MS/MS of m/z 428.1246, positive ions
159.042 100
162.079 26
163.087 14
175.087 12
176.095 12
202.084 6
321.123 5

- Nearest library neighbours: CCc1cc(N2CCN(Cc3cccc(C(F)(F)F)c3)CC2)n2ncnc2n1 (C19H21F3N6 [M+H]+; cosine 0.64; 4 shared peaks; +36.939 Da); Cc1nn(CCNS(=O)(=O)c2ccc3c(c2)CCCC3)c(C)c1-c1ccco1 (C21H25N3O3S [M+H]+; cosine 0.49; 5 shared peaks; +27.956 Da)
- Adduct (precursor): [M+H]+
- Predicted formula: C19H20F3N3O3S
- Identify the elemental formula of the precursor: C19H21F3N3O3S+
- Annotated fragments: 176.095 C10H12N2O+, 175.087 C10H11N2O+, 163.087 C9H11N2O+, 162.079 C9H10N2O+, 159.042 C8H6F3+
- Identify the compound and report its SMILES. c1(C(F)(F)F)ccc(CS(=O)(=O)NCCn2nc(C)c(-c3ccco3)c2C)cc1
- Instrument: Orbitrap ID-X
- Collision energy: 45% (normalized)
